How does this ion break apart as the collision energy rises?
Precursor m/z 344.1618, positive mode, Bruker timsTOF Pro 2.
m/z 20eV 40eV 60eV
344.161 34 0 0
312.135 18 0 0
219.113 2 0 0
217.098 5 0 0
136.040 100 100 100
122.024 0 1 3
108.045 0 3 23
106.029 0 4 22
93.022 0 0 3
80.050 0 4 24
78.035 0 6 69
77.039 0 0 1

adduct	[M+H]+
fragments	312.135 C17H18N3O3+, 136.040 C7H6NO2+, 108.045 C6H6NO+, 106.029 C6H4NO+, 80.050 C5H6N+, 78.035 C5H4N+
formula	C18H21N3O4
smiles	COC(=O)c1cccn1C1CCN(C(=O)c2cccnc2OC)CC1
